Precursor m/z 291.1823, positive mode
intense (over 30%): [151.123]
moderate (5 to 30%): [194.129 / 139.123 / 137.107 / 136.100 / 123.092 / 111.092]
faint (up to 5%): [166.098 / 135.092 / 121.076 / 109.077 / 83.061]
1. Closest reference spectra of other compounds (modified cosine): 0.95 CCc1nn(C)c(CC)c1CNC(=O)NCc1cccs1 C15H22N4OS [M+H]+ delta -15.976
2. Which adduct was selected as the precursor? [M+H]+
3. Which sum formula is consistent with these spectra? C15H22N4O2
4. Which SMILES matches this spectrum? CCc1nn(C)c(CC)c1CNC(=O)NCc1ccco1
5. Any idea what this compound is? 3-[(3,5-diethyl-1-methyl-1H-pyrazol-4-yl)methyl]-1-[(furan-2-yl)methyl]urea
6. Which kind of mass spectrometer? Bruker timsTOF Pro 2
7. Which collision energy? 40 eV
8. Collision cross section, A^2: 172.3
